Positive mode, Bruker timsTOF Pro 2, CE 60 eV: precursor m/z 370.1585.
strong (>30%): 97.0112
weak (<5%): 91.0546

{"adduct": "[M+H]+", "formula": "C20H23N3O2S", "diagnostic_ions": "91.0546 = benzyl/tropylium", "smiles": "COC1(c2nc(Cc3ccccc3)no2)CCN(Cc2ccsc2)CC1"}
